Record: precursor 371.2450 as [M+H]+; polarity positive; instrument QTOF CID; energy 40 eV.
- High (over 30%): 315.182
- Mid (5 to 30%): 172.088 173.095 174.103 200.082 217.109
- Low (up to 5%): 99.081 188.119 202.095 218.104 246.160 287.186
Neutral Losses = C4H8 (butene) to 315.182
Formula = C21H30N4O2
Smiles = Cc1nn(C(C)(C)C)c2nc(C3CC3)cc(C(=O)NC(C)C3CCCO3)c12
Name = 1-tert-butyl-6-cyclopropyl-3-methyl-N-[1-(oxolan-2-yl)ethyl]-1H-pyrazolo[3,4-b]pyridine-4-carboxamide
